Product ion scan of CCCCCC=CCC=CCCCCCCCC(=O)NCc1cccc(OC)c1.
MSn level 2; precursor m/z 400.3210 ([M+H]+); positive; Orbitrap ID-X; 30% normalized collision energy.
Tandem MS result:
- 69.0695 (3) C5H9+;
- 81.0695 (2) C6H9+;
- 95.0851 (3) C7H11+;
- 121.0644 (100) C8H9O+;
- 136.0753 (2) C8H10NO+;
- 138.0910 (6) C8H12NO+;
- 400.3210 (2) C26H42NO2+
